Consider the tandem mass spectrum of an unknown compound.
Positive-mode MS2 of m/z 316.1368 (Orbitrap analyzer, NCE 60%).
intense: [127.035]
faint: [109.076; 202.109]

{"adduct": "[M+H]+", "precursor_ion": "C16H16F2N5+", "formula": "C16H15F2N5", "rdbe": "11", "smiles": "Cc1cc(C)n(-c2ccnc(NCc3ccc(F)cc3F)n2)n1"}
